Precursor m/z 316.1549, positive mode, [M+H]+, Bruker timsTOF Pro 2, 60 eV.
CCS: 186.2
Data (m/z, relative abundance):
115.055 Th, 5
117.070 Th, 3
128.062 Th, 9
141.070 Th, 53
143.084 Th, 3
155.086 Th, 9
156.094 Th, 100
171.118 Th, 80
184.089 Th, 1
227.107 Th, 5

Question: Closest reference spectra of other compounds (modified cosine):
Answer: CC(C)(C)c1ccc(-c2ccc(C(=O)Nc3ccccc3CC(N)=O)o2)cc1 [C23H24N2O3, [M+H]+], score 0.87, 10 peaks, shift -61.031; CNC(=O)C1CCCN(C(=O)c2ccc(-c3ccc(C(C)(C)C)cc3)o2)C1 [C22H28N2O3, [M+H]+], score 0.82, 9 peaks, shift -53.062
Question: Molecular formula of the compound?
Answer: C18H21NO4
Question: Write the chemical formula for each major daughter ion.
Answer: 227.107 C15H15O2+; 171.118 C13H15+; 156.094 C12H12+; 155.086 C12H11+; 128.062 C10H8+; 115.055 C9H7+
Question: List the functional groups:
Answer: carboxylic acid; amide; benzene ring; furan
Question: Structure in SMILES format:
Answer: CC(C)(C)c1ccc(-c2ccc(C(=O)NCCC(=O)O)o2)cc1
